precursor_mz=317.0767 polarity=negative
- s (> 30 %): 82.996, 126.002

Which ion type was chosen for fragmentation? [M-H]-. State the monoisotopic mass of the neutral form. 318.0838. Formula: C16H15FN2O2S. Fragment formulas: 126.002 C5H4NOS-, 82.996 C4H3S-. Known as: N2-[cyclopropyl(4-fluorophenyl)methyl]thiophene-2,4-dicarboxamide. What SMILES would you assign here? NC(=O)c1csc(C(=O)NC(c2ccc(F)cc2)C2CC2)c1. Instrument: Bruker timsTOF Pro 2. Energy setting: 60 eV. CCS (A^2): 177.3.
